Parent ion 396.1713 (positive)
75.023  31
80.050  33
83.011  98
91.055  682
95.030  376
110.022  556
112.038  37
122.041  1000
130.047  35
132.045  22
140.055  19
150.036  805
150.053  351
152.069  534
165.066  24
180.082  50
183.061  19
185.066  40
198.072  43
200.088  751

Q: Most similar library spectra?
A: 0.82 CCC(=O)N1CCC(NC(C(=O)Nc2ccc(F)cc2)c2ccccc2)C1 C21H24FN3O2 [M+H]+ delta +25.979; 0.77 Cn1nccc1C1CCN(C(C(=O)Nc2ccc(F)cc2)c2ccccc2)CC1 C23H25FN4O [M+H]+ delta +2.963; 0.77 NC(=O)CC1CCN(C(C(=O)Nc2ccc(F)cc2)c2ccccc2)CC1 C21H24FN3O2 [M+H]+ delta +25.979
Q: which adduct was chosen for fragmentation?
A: [M+H]+
Q: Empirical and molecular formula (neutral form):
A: C20H21F4N3O
Q: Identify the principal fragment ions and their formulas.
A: 152.069 C6H9F3N+, 150.053 C6H7F3N+, 150.036 C8H5FNO+, 112.038 C3H5F3N+, 110.022 C3H3F3N+, 83.011 C2H2F3+, 80.050 C5H6N+, 75.023 C6H3+
Q: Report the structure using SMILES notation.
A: O=C(Nc1ccc(F)cc1)C(NC1CCN(CC(F)(F)F)C1)c1ccccc1
Q: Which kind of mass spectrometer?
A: Bruker timsTOF Pro 2
Q: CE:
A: 60 eV
Q: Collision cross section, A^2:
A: 191.2
